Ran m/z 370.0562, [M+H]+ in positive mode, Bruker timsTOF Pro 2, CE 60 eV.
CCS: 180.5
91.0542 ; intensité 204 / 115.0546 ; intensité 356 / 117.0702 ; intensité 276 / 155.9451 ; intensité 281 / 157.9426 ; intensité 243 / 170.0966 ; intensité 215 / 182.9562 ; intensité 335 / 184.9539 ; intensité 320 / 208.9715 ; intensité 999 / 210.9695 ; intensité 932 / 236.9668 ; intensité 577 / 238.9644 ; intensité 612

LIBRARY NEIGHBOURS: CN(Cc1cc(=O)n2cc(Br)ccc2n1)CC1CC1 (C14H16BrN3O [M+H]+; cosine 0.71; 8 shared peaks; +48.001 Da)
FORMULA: C18H16BrN3O
FRAGMENTS: 236.9668 C9H6BrN2O+; 208.9715 C8H6BrN2+; 117.0702 C9H9+; 115.0546 C9H7+; 91.0542 C7H7+
SMILES: O=c1cc(CN2CCc3ccccc3C2)nc2ccc(Br)cn12
